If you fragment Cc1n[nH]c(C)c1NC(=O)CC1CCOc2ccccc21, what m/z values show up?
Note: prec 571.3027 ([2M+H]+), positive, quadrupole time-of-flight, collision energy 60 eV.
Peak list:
Dominant [above 30% of base peak]	112.089; 133.065; 286.156
Intermediate [5-30%]	95.059; 105.070; 154.098
CCS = 233.2
